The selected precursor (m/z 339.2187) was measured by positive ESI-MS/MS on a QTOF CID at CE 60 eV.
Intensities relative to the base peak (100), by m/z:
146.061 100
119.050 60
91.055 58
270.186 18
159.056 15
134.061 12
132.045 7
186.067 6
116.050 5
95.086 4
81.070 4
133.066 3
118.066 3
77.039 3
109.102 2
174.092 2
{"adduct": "[M+H]+", "neutral_mass": "338.2107", "precursor_ion": "C20H27N4O+", "fragments": "270.186 C18H24NO+; 146.061 C9H8NO+; 134.061 C8H8NO+; 119.050 C8H7O+; 91.055 C7H7+", "diagnostic_ions": "91.055 = benzyl/tropylium", "formula": "C20H26N4O", "rdbe": "10", "groups": "amide, benzene ring, piperidine", "smiles": "O=C(c1ccccc1Cn1cncn1)N1CCC2(CCCCC2)CC1"}
